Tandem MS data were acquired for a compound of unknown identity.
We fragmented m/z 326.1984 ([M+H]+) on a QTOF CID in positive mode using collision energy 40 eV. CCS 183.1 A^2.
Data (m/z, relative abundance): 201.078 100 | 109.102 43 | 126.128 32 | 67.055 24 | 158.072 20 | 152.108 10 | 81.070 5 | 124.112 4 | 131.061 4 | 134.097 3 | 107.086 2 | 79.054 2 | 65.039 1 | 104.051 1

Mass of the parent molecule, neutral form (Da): 325.1903. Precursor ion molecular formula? C18H24N5O+. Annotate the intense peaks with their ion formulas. 201.078 C10H9N4O+, 126.128 C8H16N+, 109.102 C8H13+. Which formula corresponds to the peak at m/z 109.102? C8H13+. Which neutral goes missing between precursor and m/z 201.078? C8H15N. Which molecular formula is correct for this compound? C18H23N5O. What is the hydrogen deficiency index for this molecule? 10. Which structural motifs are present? urea, benzene ring, piperidine. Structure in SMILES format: O=C(NCc1cccc(-n2cncn2)c1)N1CCCC2CCCC21.
